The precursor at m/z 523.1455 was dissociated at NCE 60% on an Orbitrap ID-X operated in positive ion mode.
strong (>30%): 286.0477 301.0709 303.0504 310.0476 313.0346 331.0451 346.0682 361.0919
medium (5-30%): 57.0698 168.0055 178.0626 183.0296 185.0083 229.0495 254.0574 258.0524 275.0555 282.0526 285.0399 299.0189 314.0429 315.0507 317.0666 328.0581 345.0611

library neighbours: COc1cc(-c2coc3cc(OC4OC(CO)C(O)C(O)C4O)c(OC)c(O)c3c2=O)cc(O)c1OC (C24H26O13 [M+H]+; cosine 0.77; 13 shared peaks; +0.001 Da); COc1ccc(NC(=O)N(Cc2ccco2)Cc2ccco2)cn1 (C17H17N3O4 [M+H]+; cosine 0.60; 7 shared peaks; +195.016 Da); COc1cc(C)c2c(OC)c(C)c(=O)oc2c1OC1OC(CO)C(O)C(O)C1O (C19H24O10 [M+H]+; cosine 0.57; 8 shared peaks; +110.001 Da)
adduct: [M+H]+
formula: C24H26O13
class: Phenylpropanoids and polyketides > Isoflavonoids > Isoflavonoid O-glycosides
smiles: c1(=O)c(-c2cc(O)c(OC)cc2OC)coc2cc(OC3OC(CO)C(O)C(O)C3O)c(OC)c(O)c12
